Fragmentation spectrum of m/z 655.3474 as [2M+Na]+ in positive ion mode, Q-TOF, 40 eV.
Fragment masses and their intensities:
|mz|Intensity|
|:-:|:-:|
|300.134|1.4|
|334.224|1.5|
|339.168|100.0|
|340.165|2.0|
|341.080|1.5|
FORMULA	C18H24N2O3
